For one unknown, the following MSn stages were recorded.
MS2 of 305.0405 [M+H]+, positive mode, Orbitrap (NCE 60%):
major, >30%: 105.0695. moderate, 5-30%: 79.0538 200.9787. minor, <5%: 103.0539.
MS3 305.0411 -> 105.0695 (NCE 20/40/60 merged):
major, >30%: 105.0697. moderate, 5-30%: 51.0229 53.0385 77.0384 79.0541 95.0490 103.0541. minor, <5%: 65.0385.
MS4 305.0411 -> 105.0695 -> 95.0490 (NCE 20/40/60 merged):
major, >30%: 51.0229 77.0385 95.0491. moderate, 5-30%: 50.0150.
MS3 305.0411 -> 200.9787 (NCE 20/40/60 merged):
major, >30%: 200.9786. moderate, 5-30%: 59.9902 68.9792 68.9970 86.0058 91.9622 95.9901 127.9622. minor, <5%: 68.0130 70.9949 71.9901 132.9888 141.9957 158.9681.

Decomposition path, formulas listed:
C14H13N2O2S2+ -(C6H4N2O2S2)-> C8H9+
C14H13N2O2S2+ -(C8H8)-> C6H5N2O2S2+
{"formula": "C14H12N2O2S2", "smiles": "Cc1ccc(CSc2nc3[nH]c(O)cc(=O)c3s2)cc1"}
